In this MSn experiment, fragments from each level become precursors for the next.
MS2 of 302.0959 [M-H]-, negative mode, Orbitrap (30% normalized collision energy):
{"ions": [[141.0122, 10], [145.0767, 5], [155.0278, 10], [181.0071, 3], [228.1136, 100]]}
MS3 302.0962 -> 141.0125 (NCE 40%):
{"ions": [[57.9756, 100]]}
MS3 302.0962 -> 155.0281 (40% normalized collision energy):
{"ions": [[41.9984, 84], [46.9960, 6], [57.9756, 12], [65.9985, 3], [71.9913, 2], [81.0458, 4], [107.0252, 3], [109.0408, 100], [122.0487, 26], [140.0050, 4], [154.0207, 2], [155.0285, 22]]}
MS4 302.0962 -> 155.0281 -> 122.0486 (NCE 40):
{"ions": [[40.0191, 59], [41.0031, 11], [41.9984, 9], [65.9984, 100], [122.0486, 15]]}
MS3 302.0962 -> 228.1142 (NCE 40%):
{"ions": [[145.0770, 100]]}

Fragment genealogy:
C15H16N3O2S- -(C10H11NO)-> C5H5N2OS-
C15H16N3O2S- -(C9H9NO)-> C6H7N2OS- -(HS)-> C6H6N2O-
Which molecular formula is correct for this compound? C15H17N3O2S
Structure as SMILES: Cc1ccc(C)c(NC(=O)CSc2nc(=O)cc(C)[nH]2)c1
